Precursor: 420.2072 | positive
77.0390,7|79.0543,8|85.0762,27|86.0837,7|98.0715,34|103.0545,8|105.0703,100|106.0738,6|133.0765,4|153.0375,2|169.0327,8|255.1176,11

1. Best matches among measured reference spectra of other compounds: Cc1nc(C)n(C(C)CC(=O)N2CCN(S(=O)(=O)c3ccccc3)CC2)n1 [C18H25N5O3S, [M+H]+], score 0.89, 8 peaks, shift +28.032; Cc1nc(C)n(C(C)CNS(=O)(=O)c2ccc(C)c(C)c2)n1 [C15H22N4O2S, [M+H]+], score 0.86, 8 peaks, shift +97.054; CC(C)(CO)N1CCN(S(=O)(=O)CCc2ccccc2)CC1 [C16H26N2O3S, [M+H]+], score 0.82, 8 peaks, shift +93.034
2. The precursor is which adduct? [M+H]+
3. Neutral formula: C20H29N5O3S
4. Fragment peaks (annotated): 169.0327 C8H9O2S+, 105.0703 C8H9+, 103.0545 C8H7+, 98.0715 C4H8N3+, 85.0762 C4H9N2+
5. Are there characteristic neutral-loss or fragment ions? 77.0390 = phenyl
6. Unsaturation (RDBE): 9
7. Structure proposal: Cc1nc(C)n(C(C)CC(=O)N2CCN(S(=O)(=O)c3ccc(C)c(C)c3)CC2)n1
8. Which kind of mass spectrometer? Bruker timsTOF Pro 2
9. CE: 60 eV
10. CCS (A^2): 195.0
